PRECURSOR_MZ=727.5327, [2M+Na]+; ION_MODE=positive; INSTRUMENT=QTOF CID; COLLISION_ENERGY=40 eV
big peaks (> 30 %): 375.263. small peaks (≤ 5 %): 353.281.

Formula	C20H36N2O3
